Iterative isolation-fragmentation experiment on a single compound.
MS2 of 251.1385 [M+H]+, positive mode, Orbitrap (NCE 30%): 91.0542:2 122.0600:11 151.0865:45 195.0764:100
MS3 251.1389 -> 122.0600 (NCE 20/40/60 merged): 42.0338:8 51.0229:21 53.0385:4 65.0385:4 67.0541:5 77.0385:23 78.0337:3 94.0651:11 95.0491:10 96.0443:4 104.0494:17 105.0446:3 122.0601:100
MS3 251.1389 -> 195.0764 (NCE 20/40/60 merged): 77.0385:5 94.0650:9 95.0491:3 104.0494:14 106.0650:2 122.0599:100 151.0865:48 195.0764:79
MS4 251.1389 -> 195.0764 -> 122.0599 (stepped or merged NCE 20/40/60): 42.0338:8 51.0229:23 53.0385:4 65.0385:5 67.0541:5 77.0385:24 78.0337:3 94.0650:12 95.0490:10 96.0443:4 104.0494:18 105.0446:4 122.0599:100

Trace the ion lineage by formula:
C13H19N2O3+ -(C6H11NO2)-> C7H8NO+
C13H19N2O3+ -(C4H8)-> C9H11N2O3+ -(C2H3NO2)-> C7H8NO+
- State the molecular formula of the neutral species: C13H18N2O3
- Exam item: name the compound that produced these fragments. tert-Butyl 2-oxo-1,2,7,8-tetrahydro-1,6-naphthyridine-6(5H)-carboxylate
- Annotated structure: O=C(OC(C)(C)C)N1CCc2[nH]c(=O)ccc2C1
